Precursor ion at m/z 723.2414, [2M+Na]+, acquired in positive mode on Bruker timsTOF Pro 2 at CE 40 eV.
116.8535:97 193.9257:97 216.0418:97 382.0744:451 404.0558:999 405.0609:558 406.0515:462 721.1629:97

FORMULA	C20H18N2O4
SMILES	c1nc(CCC(=O)Nc2ccc(C(=O)OC)cc2)oc1-c1ccccc1
NAME	methyl 4-[3-(5-phenyl-1,3-oxazol-2-yl)propanamido]benzoate
